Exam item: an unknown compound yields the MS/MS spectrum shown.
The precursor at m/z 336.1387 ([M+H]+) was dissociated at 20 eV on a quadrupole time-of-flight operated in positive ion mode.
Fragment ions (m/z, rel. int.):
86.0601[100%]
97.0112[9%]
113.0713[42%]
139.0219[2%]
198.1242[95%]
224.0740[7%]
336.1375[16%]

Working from [M+H]+: M = 336.1387 - 1.0073 = 335.1314 Da.
10 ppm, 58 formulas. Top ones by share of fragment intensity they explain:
C13H22FN3O4S -0.2 ppm, 100%
C9H21N9OS2 +1.1 ppm, 100%
C16H21N3O3S +3.2 ppm, 100%
C12H21N3O8 -4.3 ppm, 100%
C13H19F2N3O5 +6.4 ppm, 100%
Fragment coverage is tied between C16H21N3O3S and C12H21N3O8; the assignment is C16H21N3O3S (+3.2 ppm, RDBE 8).
So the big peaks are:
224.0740 C11H14NO2S+, loss of C5H8N2O
198.1242 C9H16N3O2+, loss of C7H6OS
113.0713 C5H9N2O+, loss of C11H13NO2S
97.0112 C5H5S+, loss of C11H17N3O3
86.0601 C4H8NO+, loss of C12H14N2O2S
Note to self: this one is n1nc(C2COCCN2C(=O)CCc2cccs2)oc1C(C)C, C16H21N3O3S.
